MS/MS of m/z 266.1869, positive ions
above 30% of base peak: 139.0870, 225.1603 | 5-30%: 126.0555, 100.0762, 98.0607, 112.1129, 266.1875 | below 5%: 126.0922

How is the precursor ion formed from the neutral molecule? [M+H]+. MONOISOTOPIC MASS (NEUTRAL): 265.1790. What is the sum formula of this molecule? C14H23N3O2. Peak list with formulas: 139.0870 C7H11N2O+, 112.1129 C7H14N+, 100.0762 C5H10NO+, 98.0607 C5H8NO+. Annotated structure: Cc1noc(C)c1N(C)CC(=O)N1CCCCC1C. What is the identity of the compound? 2-[(3,5-dimethyl-1,2-oxazol-4-yl)(methyl)amino]-1-(2-methylpiperidin-1-yl)ethan-1-one. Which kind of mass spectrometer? Bruker timsTOF Pro 2. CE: 20 eV. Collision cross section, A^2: 166.4.
